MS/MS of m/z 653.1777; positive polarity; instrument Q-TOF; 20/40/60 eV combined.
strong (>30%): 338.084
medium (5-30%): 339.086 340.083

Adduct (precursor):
[2M+Na]+
Elemental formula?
C14H18FNO4S
What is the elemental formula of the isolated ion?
C28H36F2N2NaO8S2+
